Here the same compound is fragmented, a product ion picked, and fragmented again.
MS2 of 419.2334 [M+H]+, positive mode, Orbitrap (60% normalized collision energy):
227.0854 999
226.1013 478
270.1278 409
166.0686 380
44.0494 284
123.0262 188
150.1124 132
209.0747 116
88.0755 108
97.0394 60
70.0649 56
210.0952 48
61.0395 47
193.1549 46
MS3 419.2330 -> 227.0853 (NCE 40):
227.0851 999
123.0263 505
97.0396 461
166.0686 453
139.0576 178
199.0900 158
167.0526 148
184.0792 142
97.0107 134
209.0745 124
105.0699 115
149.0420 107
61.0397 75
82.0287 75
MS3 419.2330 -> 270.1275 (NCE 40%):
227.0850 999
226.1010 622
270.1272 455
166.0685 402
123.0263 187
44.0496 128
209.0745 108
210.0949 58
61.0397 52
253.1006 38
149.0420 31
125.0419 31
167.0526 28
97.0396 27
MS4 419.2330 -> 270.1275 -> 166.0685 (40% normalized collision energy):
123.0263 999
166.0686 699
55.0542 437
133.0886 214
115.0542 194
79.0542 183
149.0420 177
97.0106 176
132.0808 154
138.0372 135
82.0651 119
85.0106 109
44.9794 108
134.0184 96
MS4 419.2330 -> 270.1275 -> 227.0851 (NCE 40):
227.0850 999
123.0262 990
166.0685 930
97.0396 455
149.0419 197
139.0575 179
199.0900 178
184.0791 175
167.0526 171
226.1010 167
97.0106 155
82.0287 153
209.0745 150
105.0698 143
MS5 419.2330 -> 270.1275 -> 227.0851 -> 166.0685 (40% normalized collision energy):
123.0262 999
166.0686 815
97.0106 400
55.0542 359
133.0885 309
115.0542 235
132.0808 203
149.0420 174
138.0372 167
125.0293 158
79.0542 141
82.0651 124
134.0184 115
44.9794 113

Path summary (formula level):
C18H35N4O5S+ -(C6H15NO3)-> C12H20N3O2S+ -(C3H8N2O2)-> C9H12NS+
C18H35N4O5S+ -(C6H15NO3)-> C12H20N3O2S+ -(C2H5N)-> C10H15N2O2S+ -(CH3NO2)-> C9H12NS+
Question: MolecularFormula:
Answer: C18H34N4O5S
Question: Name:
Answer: Biotin-PEG3-Amine
Question: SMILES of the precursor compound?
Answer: NCCOCCOCCOCCNC(=O)CCCCC1SCC2NC(=O)NC21
